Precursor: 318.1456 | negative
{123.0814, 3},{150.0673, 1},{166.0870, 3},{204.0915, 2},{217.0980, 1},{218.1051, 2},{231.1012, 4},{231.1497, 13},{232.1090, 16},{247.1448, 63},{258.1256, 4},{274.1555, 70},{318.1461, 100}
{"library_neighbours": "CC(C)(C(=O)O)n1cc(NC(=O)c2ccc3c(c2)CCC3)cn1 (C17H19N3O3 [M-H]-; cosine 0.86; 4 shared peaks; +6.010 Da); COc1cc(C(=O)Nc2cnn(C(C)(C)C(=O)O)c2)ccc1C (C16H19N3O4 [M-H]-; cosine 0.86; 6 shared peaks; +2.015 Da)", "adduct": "[M-H]-", "neutral_mass": "319.1532", "candidate_formulas": "C14H23F2N3OS (-0.4 ppm), C16H21N3O4 (-1.0 ppm), C17H17N7 (-5.2 ppm); 31 CHNOPSFCl formulas within 10 ppm", "formula": "C16H21N3O4", "fragments": "274.1555 C15H20N3O2-; 258.1256 C14H16N3O2-; 232.1090 C12H14N3O2-", "groups": "carboxylic acid; amide; furan; pyrazole", "smiles": "Cc1oc(C(C)C)cc1C(=O)Nc1cnn(C(C)(C)C(=O)O)c1", "instrument": "Bruker timsTOF Pro 2", "collision_energy": "20 eV", "ccs": "189.7"}
